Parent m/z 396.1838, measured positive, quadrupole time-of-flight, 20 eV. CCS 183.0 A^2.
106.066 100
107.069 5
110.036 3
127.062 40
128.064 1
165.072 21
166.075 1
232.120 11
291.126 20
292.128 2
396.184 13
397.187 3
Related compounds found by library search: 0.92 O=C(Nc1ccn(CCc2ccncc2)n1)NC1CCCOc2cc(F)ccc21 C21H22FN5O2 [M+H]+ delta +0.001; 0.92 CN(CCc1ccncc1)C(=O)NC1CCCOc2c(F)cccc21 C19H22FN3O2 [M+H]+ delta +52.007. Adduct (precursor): [M+H]+. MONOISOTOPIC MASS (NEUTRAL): 395.1758. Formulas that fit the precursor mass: C21H22FN5O2 (+1.9 ppm), C11H28F3N7OS2 (+4.1 ppm), C22H31Cl2NO (-4.4 ppm); 85 CHNOPSFCl formulas within 10 ppm. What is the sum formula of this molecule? C21H22FN5O2. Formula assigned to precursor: C21H23FN5O2+. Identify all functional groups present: urea, benzene ring, pyridine, pyrazole, aryl fluoride. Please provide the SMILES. O=C(Nc1ccn(CCc2ccncc2)n1)NC1CCCOc2c(F)cccc21.
